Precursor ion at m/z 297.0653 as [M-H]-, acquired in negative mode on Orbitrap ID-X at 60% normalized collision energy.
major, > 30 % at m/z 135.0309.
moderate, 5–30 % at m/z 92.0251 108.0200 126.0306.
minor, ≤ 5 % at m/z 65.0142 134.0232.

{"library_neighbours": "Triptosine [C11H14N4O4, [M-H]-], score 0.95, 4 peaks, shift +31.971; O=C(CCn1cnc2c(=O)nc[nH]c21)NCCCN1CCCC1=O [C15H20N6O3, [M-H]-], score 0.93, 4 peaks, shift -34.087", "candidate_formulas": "C9H16FN2O6P (-1.4 ppm), C12H15N2O5P (+2.4 ppm), C9H16F2N4OS2 (-2.6 ppm), C11H14N4O4S (-3.4 ppm); 27 CHNOPSFCl formulas within 5 ppm", "formula": "C11H14N4O4S", "fragments": "135.0309 C5H3N4O-", "name": "5'-Methylthioinosine", "smiles": "CSCC1OC(n2cnc3c(=O)nc[nH]c32)C(O)C1O"}
